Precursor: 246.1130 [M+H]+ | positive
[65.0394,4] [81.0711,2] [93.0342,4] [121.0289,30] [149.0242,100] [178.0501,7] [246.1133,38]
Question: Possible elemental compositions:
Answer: C7H15N7OS (-0.6 ppm), C14H15NO3 (+2.2 ppm), C12H17F2NS (+3.0 ppm), C8H17F2NO5 (-7.2 ppm), C12H12FN5 (-8.0 ppm); 12 CHNOPSFCl formulas within 10 ppm
Question: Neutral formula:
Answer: C14H15NO3
Question: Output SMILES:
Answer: C1CC(=C)CCN1C(=O)c1cccc(C(=O)O)c1
Question: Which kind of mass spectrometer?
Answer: Bruker timsTOF Pro 2
Question: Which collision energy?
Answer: 20/40/60 eV combined
Question: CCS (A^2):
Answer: 157.3
